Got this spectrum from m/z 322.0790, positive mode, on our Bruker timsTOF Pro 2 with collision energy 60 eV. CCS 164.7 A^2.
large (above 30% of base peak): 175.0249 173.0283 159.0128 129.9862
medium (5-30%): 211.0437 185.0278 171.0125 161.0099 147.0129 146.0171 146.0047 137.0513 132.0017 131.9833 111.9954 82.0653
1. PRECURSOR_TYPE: [M+H]+
2. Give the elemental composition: C12H17ClFN3O2S
3. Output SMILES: CS(=O)(=O)NCC1CCCN(c2ncc(Cl)cc2F)C1
